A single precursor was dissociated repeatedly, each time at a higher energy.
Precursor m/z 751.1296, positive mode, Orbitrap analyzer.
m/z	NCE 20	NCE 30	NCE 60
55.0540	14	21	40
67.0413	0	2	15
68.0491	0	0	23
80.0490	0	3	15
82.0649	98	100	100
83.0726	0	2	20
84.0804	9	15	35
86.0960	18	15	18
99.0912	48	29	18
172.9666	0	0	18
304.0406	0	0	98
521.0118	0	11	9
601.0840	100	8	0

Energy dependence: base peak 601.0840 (C29H22Cl2F3N4OS+) at low CE -> 82.0649 (C5H8N+) at high CE.
Selected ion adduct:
[M+H]+
Key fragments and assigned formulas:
601.0840 C29H22Cl2F3N4OS+, 99.0912 C5H11N2+, 86.0960 C5H12N+, 84.0804 C5H10N+, 83.0726 C5H9N+, 82.0649 C5H8N+, 80.0490 C5H6N+, 68.0491 C4H6N+
Which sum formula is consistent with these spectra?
C33H31Cl2F3N6O3S2
Propose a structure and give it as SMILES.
O=C(NN1CCCCC1)c1nn(-c2ccc(Cl)cc2Cl)c(-c2ccc(C#Cc3ccc(C(F)(F)F)cc3)s2)c1CNS(=O)(=O)N1CCCC1
Can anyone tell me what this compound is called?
CB1-IN-1
